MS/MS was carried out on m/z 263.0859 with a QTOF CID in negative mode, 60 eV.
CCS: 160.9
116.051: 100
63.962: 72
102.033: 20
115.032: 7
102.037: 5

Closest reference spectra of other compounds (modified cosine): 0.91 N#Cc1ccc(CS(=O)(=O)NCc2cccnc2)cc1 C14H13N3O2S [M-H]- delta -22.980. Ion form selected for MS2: [M-H]-. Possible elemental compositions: C13H16N2O2S (-0.3 ppm), C10H14F2N2O4 (+3.8 ppm), C10H15ClF2N4 (-8.2 ppm), C13H13FN2O3 (+8.2 ppm), C9H16N2O7 (-9.7 ppm); 26 CHNOPSFCl formulas within 10 ppm. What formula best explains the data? C13H16N2O2S. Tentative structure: N#Cc1ccc(CS(=O)(=O)NC2CCCC2)cc1.
